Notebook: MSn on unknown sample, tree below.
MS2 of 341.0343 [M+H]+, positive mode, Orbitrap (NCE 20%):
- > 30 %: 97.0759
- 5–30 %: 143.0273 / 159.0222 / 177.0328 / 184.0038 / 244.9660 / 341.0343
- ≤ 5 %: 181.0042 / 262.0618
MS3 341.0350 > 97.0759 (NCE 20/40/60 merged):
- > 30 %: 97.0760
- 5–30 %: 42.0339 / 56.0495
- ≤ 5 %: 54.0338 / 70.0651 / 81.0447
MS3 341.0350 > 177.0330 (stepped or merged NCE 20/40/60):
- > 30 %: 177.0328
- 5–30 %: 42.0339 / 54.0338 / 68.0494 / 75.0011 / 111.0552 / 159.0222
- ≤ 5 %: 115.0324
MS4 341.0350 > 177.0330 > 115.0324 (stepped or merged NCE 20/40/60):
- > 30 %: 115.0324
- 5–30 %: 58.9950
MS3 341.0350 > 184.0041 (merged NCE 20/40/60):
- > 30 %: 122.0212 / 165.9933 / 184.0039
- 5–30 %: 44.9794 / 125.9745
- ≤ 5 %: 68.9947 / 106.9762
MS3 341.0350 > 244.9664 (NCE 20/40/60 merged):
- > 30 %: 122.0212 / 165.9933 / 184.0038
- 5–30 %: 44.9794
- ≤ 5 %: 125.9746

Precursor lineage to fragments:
C10H12F3N4O2S2+ -(C5H3F3N2O2S2)-> C5H9N2+
C10H12F3N4O2S2+ -(C5H8N2)-> C5H4F3N2O2S2+
Formula	C10H11F3N4O2S2
Smiles	Cc1cnn(C)c1S(=O)(=O)NCc1nc(C(F)(F)F)cs1
